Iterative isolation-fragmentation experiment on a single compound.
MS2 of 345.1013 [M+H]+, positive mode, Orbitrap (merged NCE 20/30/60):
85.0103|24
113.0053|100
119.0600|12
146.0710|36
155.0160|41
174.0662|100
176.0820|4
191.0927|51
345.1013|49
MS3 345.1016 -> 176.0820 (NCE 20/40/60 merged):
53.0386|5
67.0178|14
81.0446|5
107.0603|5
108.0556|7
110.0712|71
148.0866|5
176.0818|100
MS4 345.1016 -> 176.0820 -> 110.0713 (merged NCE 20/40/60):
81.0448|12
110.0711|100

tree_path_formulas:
C16H17N4O3S+ -(C7H7NO2S)-> C9H10N3O+
Q: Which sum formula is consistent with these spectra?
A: C16H16N4O3S
Q: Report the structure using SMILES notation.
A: N(C(=O)c1cnc2cc(C)nn2c1C)C(CC(=O)O)c1cccs1
